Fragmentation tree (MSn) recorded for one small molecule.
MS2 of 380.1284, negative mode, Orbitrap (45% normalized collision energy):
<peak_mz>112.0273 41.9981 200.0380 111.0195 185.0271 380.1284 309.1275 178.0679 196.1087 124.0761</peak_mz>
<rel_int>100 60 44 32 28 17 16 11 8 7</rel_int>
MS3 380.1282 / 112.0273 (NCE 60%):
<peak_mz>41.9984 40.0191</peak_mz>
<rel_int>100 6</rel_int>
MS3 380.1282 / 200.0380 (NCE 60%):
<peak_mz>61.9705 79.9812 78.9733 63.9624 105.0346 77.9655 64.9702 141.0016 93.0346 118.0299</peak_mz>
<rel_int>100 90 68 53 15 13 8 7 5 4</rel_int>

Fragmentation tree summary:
C17H22N3O5S-, minus C13H18NO3S gives C4H4N2O2-
C17H22N3O5S-, minus C9H12N2O2 gives C8H10NO3S-
ADDUCT	[M-H]-
FORMULA	C17H23N3O5S
SMILES	c1cccc(COC)c1S(=O)(=O)N1CCC(C2(C)NC(=O)NC2=O)CC1
